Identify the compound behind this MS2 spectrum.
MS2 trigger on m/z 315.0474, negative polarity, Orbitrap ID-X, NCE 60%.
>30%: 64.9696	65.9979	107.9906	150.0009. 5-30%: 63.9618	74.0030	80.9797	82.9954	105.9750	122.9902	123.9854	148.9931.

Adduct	[M-H]-
Formula	C12H16N2O4S2
Groups	sulfonamide; thiophene
Name	N-(3-ethoxypropyl)-4-(1,2-oxazol-5-yl)thiophene-2-sulfonamide
Smiles	CCOCCCNS(=O)(=O)c1cc(-c2ccno2)cs1
